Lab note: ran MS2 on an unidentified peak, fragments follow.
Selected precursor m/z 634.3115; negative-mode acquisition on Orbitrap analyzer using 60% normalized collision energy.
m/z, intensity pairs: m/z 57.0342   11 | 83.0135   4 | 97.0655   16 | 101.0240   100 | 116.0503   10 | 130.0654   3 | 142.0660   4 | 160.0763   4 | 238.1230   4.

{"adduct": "[M+HCOO]-", "formula": "C34H43N3O6", "smiles": "CC(=O)NC1CC(=O)C23C(=O)NC(Cc4c[nH]c5ccccc45)C2C(C)=C(C)C(O)C3C=CCC(C)C=C(C)C(O)C1O"}
